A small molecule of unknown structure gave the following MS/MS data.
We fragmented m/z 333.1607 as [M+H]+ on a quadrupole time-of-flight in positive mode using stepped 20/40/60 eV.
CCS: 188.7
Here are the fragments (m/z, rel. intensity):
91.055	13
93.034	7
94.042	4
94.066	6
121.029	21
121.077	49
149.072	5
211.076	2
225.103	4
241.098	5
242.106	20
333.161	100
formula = C21H20N2O2
smiles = Cc1cncc(CNC(=O)c2cccc(OCc3ccccc3)c2)c1
